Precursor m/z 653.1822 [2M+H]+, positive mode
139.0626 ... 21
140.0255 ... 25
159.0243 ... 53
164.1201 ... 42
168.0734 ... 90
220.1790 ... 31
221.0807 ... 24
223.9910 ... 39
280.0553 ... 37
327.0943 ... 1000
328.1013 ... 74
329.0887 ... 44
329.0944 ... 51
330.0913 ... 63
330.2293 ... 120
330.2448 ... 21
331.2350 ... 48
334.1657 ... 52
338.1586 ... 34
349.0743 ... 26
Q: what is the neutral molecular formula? C13H18N4O2S2
Moieties: sulfonamide, pyrazole, thiazole
Give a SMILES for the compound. CCn1cc(S(=O)(=O)Nc2nc3c(s2)CC(C)CC3)cn1
Which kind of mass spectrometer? Bruker timsTOF Pro 2
Collision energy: 20/40/60 eV combined
Collision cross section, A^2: 244.7
